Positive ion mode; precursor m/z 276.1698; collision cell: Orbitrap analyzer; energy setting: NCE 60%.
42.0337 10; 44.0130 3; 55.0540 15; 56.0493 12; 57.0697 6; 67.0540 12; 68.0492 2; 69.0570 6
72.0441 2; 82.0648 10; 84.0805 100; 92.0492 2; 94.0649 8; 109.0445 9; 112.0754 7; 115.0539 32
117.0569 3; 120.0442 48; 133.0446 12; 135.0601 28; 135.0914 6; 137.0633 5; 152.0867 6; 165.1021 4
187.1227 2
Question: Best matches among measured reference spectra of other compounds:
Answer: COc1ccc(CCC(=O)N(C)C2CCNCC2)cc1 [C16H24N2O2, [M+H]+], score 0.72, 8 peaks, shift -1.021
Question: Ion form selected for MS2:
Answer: [M+H]+
Question: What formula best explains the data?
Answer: C15H21N3O2
Question: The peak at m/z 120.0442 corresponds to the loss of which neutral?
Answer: C8H16N2O
Question: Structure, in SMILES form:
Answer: CCNC(=O)c1ccc(NC(=O)C2(C)CCNC2)cc1
